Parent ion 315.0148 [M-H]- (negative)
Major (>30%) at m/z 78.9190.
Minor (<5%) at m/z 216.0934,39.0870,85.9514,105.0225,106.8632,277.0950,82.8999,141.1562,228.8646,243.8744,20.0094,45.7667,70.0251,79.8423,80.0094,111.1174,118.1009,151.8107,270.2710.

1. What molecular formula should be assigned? C12H14BrFN2O2
2. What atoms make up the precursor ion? C12H13BrFN2O2-
3. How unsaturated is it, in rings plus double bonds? 6
4. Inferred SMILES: O=C(NCc1cc(F)cc(Br)c1)C1COCCN1
5. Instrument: Bruker timsTOF Pro 2
6. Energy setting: 40 eV
7. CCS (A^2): 173.6
